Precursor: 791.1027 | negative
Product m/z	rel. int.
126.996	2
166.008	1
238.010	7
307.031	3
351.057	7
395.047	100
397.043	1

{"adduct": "[2M-H]-", "formula": "C17H17ClN2O5S", "fragments": "238.010 C11H9ClNOS-", "smiles": "Cc1nc(COc2ccc(Cl)cc2)sc1C(=O)N1CCOC(C(=O)O)C1", "instrument": "Bruker timsTOF Pro 2", "collision_energy": "40 eV", "ccs": "262.7"}
